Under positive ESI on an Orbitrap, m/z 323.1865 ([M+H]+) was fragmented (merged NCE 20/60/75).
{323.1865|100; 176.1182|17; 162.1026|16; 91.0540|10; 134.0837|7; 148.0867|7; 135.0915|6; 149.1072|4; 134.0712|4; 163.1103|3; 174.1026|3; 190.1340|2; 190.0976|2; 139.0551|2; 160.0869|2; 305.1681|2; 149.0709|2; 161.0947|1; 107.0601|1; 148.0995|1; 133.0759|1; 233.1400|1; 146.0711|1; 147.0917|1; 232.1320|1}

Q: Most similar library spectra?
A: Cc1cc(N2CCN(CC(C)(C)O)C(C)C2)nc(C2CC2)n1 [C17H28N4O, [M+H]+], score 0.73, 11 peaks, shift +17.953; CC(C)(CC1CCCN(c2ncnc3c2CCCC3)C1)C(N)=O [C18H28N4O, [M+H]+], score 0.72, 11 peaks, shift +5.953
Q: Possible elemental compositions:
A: C11H23F5N4O (+0.1 ppm), C19H22N4O (-0.4 ppm), C16H31FOS2 (-2.5 ppm); 13 CHNOPSFCl formulas within 5 ppm
Q: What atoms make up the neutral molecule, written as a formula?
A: C19H22N4O
Q: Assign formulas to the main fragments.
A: 176.1182 C10H14N3+; 162.1026 C9H12N3+; 148.0867 C8H10N3+; 134.0837 C8H10N2+; 91.0540 C7H7+
Q: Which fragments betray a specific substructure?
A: 91.0540 = benzyl/tropylium
Q: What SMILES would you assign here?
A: c1ccccc1CN1CCN(c2ncnc3c2CCCC3)CC1=O
